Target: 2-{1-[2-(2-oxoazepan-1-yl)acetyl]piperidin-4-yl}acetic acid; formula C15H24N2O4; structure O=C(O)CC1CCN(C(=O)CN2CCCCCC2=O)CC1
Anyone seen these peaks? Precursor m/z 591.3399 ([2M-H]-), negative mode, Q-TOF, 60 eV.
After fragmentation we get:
strong (>30%): 295.1656 142.0877
medium (5-30%): 251.1762 155.1193 169.0989
weak (<5%): 153.1035
